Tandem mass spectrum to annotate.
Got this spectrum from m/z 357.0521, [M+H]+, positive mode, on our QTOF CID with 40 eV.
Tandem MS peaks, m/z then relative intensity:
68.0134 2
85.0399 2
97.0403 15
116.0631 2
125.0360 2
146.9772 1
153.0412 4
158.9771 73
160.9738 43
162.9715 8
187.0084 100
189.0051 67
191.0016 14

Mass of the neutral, [M+H]+ basis: 357.0521 - 1.0073 = 356.0448 Da
Mass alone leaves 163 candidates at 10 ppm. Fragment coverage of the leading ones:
C9H11ClF2N6O5 +0.2 ppm, 100%
C11H17ClN2O7S +0.9 ppm, 100%
C14H14Cl2N4O3 +1.5 ppm, 100%
Coverage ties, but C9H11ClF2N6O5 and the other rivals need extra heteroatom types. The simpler C14H14Cl2N4O3 is right (+1.5 ppm; RDBE 9).
So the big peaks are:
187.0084 C9H9Cl2+, loss of C5H6N4O3
153.0412 C5H5N4O2+, loss of C9H10Cl2O
Fragment-to-structure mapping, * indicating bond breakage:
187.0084 *C(C)(C)c1ccc(Cl)c(Cl)c1
153.0412 *NC(=O)Cn1cc(C(*)=O)nn1
The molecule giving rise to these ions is CC(C)(NC(=O)Cn1cc(C(=O)O)nn1)c1ccc(Cl)c(Cl)c1 (C14H14Cl2N4O3).
